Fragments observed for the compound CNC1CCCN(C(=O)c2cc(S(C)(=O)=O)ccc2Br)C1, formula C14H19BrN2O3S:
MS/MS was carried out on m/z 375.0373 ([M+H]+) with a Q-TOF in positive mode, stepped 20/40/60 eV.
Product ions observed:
>30%: 176.120	260.923 [C8H6BrO3S+]
5-30%: 153.940 [C6H3Br+]
<5%: 127.015	129.008	136.127	155.057
Ion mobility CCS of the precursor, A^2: 192.7
